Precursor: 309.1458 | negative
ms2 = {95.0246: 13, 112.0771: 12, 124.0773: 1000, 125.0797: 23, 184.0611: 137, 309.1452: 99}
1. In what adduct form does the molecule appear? [M-H]-
2. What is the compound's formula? C15H22N2O5
3. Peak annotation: 184.0611 C8H10NO4-, 124.0773 C7H10NO-
4. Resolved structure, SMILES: CC(C)(C)c1cc(C(=O)NC(C(=O)O)C2CCCOC2)no1
5. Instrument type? Bruker timsTOF Pro 2
6. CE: stepped 20/40/60 eV
7. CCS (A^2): 186.3
